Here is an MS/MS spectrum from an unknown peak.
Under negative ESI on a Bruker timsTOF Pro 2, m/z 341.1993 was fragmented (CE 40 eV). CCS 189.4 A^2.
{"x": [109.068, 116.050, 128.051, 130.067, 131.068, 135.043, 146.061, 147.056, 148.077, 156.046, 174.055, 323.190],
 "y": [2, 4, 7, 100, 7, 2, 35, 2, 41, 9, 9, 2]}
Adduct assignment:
[M-H]-
How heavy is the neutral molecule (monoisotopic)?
342.2056
Which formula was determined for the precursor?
C19H25N4O2-
If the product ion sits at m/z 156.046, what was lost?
C9H19N3O
Which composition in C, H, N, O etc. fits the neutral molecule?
C19H26N4O2
Compound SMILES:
CCc1c(NC(=O)NC2c3ccccc3CC2O)cnn1CC(C)C
Record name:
3-[5-ethyl-1-(2-methylpropyl)-1H-pyrazol-4-yl]-1-(2-hydroxy-2,3-dihydro-1H-inden-1-yl)urea
